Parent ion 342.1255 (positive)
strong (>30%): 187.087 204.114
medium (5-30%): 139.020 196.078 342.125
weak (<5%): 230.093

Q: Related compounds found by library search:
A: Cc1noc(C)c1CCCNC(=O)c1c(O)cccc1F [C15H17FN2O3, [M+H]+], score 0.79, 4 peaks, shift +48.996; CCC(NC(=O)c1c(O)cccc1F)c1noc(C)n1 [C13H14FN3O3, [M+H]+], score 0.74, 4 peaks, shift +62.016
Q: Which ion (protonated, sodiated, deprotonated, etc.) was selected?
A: [M+H]+
Q: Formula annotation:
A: C18H16FN3O3
Q: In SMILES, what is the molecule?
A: CC(Cn1ncc2ccccc2c1=O)NC(=O)c1ccc(F)cc1O
Q: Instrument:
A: Bruker timsTOF Pro 2
Q: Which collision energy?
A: 20 eV
Q: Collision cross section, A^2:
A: 176.5
